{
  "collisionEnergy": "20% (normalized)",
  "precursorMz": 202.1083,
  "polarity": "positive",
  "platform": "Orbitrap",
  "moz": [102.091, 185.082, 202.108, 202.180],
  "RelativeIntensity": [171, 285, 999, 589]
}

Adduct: [M+H-H2O]+
Formula: C10H13N5O
Fragments: 185.082 C10H9N4+
Class: Organoheterocyclic compounds / Imidazopyrimidines
Smiles: CC(=CCNc1ncnc2nc[nH]c12)CO
Name: trans-Zeatin
Reported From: Zea mays, Solanum lycopersicum, Arabidopsis thaliana, among others
